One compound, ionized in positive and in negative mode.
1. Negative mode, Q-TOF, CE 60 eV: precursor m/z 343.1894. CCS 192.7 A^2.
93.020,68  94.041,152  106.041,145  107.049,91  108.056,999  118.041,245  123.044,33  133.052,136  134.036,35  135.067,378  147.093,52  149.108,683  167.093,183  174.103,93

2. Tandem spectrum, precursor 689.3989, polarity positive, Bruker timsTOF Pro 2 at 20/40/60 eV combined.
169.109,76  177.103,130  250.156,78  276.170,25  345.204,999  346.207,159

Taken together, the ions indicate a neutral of 344.1967 from 343.1894 as [M-H]-; 344.1958 from 689.3989 as [2M+H]+.
MolecularFormula:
C17H24N6O2
Note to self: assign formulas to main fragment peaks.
from the [2M+H]+ precursor, 345.204 C17H25N6O2+; 250.156 C13H20N3O2+; 177.103 C10H13N2O+; 169.109 C7H13N4O+
Which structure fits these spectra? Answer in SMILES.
COC1CC(c2ncn[nH]2)N(C(=O)c2cc(C3CCCCC3)n[nH]2)C1
Any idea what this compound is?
5-[(2S,4R)-1-(3-cyclohexyl-1H-pyrazole-5-carbonyl)-4-methoxypyrrolidin-2-yl]-1H-1,2,4-triazole
